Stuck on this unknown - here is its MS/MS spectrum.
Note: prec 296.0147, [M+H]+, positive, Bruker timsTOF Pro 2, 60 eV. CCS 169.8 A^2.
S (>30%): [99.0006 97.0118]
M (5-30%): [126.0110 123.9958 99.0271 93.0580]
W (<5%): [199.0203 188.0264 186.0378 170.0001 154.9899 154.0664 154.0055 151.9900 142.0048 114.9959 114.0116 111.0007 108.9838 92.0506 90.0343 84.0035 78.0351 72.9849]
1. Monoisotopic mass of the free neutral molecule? 295.0070
2. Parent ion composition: C13H11ClNO3S+
3. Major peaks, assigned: 123.9958 C6H3ClN+; 97.0118 C5H5S+; 93.0580 C6H7N+
4. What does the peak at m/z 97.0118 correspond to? C5H5S+
5. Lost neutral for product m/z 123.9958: C7H8O3S
6. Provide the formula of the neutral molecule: C13H10ClNO3S
7. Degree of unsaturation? 9
8. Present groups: carboxylic acid; amide; benzene ring; thiophene; aryl chloride
9. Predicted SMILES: O=C(Cc1cccs1)Nc1cc(Cl)cc(C(=O)O)c1
